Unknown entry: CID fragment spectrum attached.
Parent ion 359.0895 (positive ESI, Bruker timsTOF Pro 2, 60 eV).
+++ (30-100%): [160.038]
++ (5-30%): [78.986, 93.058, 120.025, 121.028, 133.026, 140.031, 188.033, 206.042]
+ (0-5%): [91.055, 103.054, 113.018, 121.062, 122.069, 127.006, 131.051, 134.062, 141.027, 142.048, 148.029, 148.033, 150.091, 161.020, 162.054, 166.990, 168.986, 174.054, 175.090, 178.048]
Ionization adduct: [M+NH4]+
Provide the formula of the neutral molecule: C12H14F3NO5S
Canonical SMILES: c1(C(=O)O)cc(NS(=O)(=O)CC(C)OC)cc(C(F)(F)F)c1
Title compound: 3-(2-methoxypropanesulfonamido)-5-(trifluoromethyl)benzoic acid
